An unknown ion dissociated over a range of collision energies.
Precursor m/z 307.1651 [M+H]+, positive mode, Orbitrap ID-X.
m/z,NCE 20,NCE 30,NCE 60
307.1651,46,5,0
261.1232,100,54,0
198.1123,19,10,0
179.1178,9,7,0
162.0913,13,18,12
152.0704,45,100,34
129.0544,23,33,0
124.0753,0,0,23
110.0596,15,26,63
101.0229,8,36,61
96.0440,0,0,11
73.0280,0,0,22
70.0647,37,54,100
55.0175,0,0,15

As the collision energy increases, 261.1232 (C14H17N2O3+) gives way to 70.0647 (C4H8N+) as the dominant ion.
FRAGMENTS	261.1232 C14H17N2O3+, 198.1123 C10H16NO3+, 162.0913 C10H12NO+, 152.0704 C8H10NO2+, 129.0544 C6H9O3+, 124.0753 C7H10NO+, 110.0596 C6H8NO+, 101.0229 C4H5O3+
FORMULA	C16H22N2O4
SMILES	CCOC(=O)CCC(=O)N1CCC(Oc2ccc(C)cn2)C1
